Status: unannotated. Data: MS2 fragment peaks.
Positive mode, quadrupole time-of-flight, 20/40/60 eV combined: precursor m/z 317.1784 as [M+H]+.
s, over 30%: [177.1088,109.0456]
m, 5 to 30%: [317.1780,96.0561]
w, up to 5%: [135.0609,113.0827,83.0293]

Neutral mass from [M+H]+: 317.1784 - 1.0073 = 316.1711 Da.
formula_candidates=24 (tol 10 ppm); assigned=C17H21FN4O; error=+3.7 ppm; rdbe=9
Peak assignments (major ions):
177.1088 C12H14F+, loss of C5H8N4O
135.0609 C9H8F+, loss of C8H14N4O
113.0827 C4H9N4+, loss of C13H13FO
109.0456 C7H6F+, loss of C10H16N4O; fluorobenzyl
96.0561 C4H6N3+, loss of C13H16FNO
Substructure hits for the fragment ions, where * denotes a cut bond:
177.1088 *C1(c2ccc(F)cc2)CCCCC1
113.0827 *NC(C)c1nc[nH]n1
96.0561 *C(C)c1nc[nH]n1
Formula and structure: C17H21FN4O; CC(NC(=O)C1(c2ccc(F)cc2)CCCCC1)c1nc[nH]n1
